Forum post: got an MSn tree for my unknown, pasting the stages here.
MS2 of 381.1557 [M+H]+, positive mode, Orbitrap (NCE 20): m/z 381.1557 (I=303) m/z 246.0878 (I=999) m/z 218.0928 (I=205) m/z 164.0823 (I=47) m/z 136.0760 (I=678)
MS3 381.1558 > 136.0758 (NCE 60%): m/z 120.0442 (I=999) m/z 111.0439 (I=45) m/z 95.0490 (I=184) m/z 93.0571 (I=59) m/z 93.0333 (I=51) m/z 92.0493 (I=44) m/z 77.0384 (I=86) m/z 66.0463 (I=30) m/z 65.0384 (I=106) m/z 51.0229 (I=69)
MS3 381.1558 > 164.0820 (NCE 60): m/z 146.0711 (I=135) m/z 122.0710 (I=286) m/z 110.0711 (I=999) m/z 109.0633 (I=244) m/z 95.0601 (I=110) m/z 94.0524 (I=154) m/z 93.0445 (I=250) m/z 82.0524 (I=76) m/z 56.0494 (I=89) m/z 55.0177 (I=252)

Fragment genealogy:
C20H21N4O4+ -(C12H11N3O3)-> C8H10NO+
C20H21N4O4+ -(C12H11NO3)-> C8H10N3O+
Composition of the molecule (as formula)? C20H20N4O4
Structure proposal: COc1ccccc1N1CC(C(=O)N2CCC(=O)Nc3ccncc32)CC1=O
Name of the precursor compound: 1-(2-methoxyphenyl)-4-{2-oxo-1H,2H,3H,4H,5H-pyrido[3,4-b][1,4]diazepine-5-carbonyl}pyrrolidin-2-one
